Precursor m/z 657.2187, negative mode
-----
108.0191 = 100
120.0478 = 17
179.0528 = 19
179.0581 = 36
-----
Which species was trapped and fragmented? [2M-H]-. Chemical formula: C15H15N5O4. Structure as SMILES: NC(=O)CCn1ccc(NC(=O)Cn2c(=O)oc3ccccc32)n1. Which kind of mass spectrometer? Bruker timsTOF Pro 2. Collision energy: 60 eV. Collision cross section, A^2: 258.0.
